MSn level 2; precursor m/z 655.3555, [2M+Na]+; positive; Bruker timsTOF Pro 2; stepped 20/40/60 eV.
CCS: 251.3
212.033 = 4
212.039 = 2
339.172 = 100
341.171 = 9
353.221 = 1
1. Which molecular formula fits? C15H28N2O3S
2. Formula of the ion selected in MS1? C30H56N4NaO6S2+
